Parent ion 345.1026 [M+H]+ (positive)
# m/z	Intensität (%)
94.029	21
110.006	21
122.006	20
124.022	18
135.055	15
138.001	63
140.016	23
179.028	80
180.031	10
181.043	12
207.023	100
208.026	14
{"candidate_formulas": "C16H22ClO4P (+2.6 ppm), C16H16N4O3S (+2.9 ppm), C9H10F6N8 (+6.0 ppm), C15H21Cl2F3O (+9.2 ppm); 95 CHNOPSFCl formulas within 10 ppm", "formula": "C16H16N4O3S", "fragments": "207.023 C9H7N2O2S+; 181.043 C8H9N2OS+; 179.028 C8H7N2OS+; 135.055 C7H7N2O+; 94.029 C5H4NO+", "groups": "amide, pyridine, thiophene, pyrimidine", "smiles": "CCOc1cccc(NC(=O)c2sc3ncn(C)c(=O)c3c2C)n1", "instrument": "Bruker timsTOF Pro 2", "collision_energy": "60 eV", "ccs": "181.8"}
